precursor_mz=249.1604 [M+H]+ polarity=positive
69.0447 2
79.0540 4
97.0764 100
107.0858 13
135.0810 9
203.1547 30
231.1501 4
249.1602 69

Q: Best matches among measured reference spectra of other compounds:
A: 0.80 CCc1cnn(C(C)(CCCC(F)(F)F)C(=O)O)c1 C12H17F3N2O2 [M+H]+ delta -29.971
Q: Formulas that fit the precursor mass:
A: C7H20N8S (-0.2 ppm), C14H20N2O2 (+2.6 ppm), C9H21ClN6 (+6.0 ppm); 7 CHNOPSFCl formulas within 10 ppm
Q: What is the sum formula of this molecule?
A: C14H20N2O2
Q: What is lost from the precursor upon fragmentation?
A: CH2O2 (formic acid (or H2O + CO)) to 203.1547
Q: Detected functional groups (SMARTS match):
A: carboxylic acid, pyrazole
Q: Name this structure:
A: (1R,5S)-3-(4-ethyl-1H-pyrazol-1-yl)bicyclo[3.2.1]octane-3-carboxylic acid
Q: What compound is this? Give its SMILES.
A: CCc1cnn(C2(C(=O)O)CC3CCC(C3)C2)c1
Q: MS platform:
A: Bruker timsTOF Pro 2
Q: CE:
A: 20 eV
Q: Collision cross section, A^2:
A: 156.9
